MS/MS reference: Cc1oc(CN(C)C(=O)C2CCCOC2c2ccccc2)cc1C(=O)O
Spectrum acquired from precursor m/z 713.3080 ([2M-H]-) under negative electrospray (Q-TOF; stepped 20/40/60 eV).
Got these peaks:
{"peak_mz": [124.077,258.113,312.162,356.151], "height": [13,13,34,100], "label": ["C7H10NO-","C15H16NO3-","C19H22NO3-","C20H22NO5-"]}
